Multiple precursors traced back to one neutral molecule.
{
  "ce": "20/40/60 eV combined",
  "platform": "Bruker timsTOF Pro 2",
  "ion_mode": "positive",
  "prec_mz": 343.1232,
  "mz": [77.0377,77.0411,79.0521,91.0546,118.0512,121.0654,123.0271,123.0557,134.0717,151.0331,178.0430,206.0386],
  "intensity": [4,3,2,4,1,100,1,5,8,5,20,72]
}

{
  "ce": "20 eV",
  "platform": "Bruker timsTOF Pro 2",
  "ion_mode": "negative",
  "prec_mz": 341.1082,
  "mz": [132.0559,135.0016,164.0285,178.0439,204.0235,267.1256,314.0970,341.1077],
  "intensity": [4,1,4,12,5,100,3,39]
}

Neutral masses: 342.1159 from 343.1232 as [M+H]+; 342.1155 from 341.1082 as [M-H]-.
formula	C17H18N4O2S
fragments	from the [M-H]- precursor, 314.0970 C16H16N3O2S-; 204.0235 C9H6N3OS-; 178.0439 C8H8N3S-; 164.0285 C7H6N3S-; 132.0559 C7H6N3-
smiles	COc1ccc(CNC(=O)CSc2nnc(C)c(C)c2C#N)cc1
name	2-[(4-cyano-5,6-dimethylpyridazin-3-yl)sulfanyl]-N-[(4-methoxyphenyl)methyl]acetamide
